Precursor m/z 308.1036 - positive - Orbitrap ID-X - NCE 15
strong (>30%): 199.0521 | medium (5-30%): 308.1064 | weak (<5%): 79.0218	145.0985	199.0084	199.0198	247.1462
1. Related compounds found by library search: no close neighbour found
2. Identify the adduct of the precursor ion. [M+H]+
3. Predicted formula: C17H13N3O3
4. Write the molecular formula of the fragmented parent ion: C17H14N3O3+
5. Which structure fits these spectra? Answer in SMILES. O=C(Nc1ccccc1O)c1cccc(Oc2cnccn2)c1
